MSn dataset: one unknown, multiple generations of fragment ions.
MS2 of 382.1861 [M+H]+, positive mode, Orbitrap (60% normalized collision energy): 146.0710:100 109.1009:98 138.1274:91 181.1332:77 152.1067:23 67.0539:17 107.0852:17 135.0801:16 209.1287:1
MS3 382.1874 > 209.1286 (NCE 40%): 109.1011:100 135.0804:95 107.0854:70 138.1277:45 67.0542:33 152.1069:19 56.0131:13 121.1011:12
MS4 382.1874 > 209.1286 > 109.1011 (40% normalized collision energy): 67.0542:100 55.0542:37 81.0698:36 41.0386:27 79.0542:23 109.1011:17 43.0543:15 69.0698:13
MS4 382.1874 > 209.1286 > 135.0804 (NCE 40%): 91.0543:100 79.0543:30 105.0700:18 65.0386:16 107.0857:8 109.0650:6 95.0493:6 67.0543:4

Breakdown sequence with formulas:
C20H24N5O3+ -(C9H7N3O)-> C11H17N2O2+ -(C3H4N2O2)-> C8H13+
C20H24N5O3+ -(C9H7N3O)-> C11H17N2O2+ -(C2H6N2O)-> C9H11O+
formula	C20H23N5O3
smiles	C(=O)(CN1C(=O)NC2(CC(C)CC(C)C2)C1=O)Nc1ccc2nccnc2c1
